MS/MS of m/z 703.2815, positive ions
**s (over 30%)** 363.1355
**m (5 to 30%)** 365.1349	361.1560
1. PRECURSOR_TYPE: [2M+Na]+
2. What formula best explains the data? C16H24N2O4S
3. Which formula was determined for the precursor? C32H48N4NaO8S2+
4. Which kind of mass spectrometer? Bruker timsTOF Pro 2
5. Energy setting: 20 eV
6. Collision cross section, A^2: 260.4
